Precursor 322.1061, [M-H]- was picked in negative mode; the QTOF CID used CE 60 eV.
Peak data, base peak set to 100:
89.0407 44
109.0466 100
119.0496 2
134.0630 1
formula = C17H16F3NO2
smiles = CC(NC(=O)Cc1cccc(F)c1)c1cccc(OC(F)F)c1
